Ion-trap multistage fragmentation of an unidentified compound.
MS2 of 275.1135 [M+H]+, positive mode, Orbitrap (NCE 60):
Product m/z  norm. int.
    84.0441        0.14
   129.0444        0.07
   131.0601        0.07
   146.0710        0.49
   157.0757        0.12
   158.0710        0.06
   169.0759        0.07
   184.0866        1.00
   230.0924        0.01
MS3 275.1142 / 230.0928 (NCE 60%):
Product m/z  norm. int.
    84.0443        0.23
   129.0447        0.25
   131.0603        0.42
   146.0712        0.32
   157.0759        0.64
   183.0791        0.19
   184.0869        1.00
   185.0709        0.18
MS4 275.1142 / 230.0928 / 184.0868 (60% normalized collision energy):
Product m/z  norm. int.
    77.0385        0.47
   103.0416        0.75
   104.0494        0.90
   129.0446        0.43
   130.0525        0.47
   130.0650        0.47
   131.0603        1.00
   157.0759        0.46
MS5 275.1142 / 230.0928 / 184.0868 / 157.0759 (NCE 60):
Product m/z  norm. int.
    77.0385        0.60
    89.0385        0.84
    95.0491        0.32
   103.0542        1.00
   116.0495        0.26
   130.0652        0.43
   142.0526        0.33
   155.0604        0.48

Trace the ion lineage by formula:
C13H15N4O3+, minus CH3NO gives C12H12N3O2+, minus CH2O2 gives C11H10N3+, minus CHN gives C10H9N2+
Which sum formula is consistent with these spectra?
C13H14N4O3
Give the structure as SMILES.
c12ccccc1c(NC(CCC(N)=O)C(=O)O)ncn2
